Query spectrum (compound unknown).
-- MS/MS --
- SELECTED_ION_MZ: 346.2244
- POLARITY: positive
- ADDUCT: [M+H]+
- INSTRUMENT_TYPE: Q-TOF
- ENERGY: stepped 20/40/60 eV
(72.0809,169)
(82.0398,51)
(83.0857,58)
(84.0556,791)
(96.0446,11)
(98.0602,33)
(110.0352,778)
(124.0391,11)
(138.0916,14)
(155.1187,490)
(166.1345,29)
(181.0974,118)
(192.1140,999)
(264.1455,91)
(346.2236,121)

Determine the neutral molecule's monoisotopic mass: 345.2165. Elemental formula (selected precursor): C18H28N5O2+. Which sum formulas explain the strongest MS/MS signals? 192.1140 C10H14N3O+; 110.0352 C4H4N3O+; 84.0556 C3H6N3+. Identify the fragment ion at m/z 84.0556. C3H6N3+. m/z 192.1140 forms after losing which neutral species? C8H14N2O. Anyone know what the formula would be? C18H27N5O2. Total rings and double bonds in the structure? 8. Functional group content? lactam; urea; pyrazole. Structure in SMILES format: O=C(NCC1CC(=O)N(C2CC2)C1)Nc1ccnn1C1CCCCC1. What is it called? 1-(1-cyclohexyl-1H-pyrazol-5-yl)-3-[(1-cyclopropyl-5-oxopyrrolidin-3-yl)methyl]urea.
